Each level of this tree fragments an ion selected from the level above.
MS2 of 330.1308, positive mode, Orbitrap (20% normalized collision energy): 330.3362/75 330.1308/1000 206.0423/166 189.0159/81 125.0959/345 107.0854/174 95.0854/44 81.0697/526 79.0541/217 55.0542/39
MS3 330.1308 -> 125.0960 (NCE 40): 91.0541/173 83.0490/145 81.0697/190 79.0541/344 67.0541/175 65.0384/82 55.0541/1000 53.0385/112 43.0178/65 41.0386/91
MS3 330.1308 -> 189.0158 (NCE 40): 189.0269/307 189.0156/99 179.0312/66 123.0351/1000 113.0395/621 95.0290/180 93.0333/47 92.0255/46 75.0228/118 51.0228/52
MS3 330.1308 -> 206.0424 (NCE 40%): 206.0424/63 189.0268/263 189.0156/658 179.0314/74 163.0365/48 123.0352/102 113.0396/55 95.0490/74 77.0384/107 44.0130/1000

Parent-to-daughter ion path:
C16H19F3NO3+ -(C8H6F3NO2)-> C8H13O+
C16H19F3NO3+ -(C8H15NO)-> C8H4F3O2+
C16H19F3NO3+ -(C8H12O)-> C8H7F3NO2+
- which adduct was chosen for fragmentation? [M+H]+
- Candidate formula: C16H18F3NO3
- Can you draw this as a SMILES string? C1(NC(=O)c2cccc(OC(F)(F)F)c2)CCC12CCOCC2
